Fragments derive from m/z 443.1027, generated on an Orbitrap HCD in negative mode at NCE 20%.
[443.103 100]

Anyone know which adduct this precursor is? [M-H]-. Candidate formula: C23H17ClN6O2. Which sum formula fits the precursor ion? C23H16ClN6O2-.
